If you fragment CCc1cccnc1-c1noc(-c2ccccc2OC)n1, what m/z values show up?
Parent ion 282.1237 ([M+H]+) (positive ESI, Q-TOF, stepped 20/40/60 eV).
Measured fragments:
77.0396 18
92.0266 10
120.0215 2
135.0453 100
282.1248 7
